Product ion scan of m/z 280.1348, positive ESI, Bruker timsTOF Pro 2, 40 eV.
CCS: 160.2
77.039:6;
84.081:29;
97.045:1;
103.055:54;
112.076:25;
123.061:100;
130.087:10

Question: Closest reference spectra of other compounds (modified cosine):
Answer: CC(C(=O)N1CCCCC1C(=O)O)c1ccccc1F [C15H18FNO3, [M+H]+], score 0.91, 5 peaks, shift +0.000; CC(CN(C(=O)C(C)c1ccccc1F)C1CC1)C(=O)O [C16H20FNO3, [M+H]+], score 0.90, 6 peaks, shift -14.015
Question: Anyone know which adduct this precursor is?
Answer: [M+H]+
Question: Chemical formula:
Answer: C15H18FNO3
Question: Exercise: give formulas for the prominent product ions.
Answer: 130.087 C6H12NO2+, 123.061 C8H8F+, 112.076 C6H10NO+, 84.081 C5H10N+, 77.039 C6H5+
Question: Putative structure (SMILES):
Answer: c1cc(F)cc(C(C)C(=O)N2CCCC(C(=O)O)C2)c1
